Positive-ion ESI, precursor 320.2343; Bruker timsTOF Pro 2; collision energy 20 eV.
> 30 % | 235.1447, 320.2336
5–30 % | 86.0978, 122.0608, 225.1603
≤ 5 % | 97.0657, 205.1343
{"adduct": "[M+H]+", "formula": "C18H29N3O2", "smiles": "Cc1ccc(C(=O)NCC2(N3CCCCC3)CCOCC2)n1C"}
